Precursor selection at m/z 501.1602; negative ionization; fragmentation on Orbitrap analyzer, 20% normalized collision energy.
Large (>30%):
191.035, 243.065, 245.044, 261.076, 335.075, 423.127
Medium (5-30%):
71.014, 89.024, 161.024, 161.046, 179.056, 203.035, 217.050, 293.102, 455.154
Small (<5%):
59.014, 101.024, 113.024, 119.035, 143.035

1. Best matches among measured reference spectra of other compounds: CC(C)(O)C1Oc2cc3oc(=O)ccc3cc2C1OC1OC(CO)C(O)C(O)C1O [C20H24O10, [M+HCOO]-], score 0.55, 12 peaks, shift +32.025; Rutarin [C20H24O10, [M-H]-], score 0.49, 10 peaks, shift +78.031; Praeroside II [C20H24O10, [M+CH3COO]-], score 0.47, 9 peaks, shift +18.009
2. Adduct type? [M+HCOO]-
3. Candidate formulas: C16H27F6N2O4P (+1.6 ppm), C13H23F3N10O3S (-1.6 ppm), C21H28O11 (-2.6 ppm), C18H28F4N4OS2 (-4.5 ppm); 131 CHNOPSFCl formulas within 5 ppm
4. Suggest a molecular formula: C21H28O11
5. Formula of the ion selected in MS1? C22H29O13-
6. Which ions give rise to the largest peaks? 423.127 C20H23O10-; 335.075 C16H15O8-; 261.076 C14H13O5-; 245.044 C13H9O5-; 243.065 C14H11O4-
7. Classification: Lipids and lipid-like molecules > Fatty Acyls > Fatty acyl glycosides
8. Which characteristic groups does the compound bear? alcohol, methoxy, glycoside, benzene ring
9. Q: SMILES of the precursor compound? COc1cc2oc(=O)ccc2cc1C(OC1OC(CO)C(O)C(O)C1O)C(O)C(C)(C)O
